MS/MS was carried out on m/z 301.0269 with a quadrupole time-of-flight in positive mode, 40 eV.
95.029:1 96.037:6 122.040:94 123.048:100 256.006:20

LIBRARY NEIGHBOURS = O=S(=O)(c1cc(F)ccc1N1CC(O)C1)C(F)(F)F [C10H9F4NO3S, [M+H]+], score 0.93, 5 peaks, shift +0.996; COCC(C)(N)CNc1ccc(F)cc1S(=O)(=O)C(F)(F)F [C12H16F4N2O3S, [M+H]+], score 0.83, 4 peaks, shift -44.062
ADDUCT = [M+H]+
CANDIDATE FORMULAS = C9H8F4N2O3S (+1.5 ppm), C17H5ClN4 (-2.2 ppm), C14H14ClFS2 (-4.4 ppm), C9H3F3N6O3 (-7.5 ppm), C8H6FN6O4P (+8.0 ppm); 75 CHNOPSFCl formulas within 10 ppm
FORMULA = C9H8F4N2O3S
FRAGMENTS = 256.006 C8H6F4NO2S+; 123.048 C7H6FN+; 122.040 C7H5FN+
SMILES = NC(=O)CNc1ccc(F)cc1S(=O)(=O)C(F)(F)F
